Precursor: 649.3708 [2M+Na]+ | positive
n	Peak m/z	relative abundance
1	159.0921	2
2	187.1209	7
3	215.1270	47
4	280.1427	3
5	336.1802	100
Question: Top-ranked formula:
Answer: C17H23N5O
Question: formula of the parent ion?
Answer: C34H46N10NaO2+
Question: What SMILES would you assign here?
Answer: Cc1cc(C)c(C(=O)N2CCCC2Cn2cc(C3CC3)nn2)[nH]1
Question: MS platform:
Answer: Bruker timsTOF Pro 2
Question: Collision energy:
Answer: 40 eV
Question: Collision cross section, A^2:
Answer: 247.8
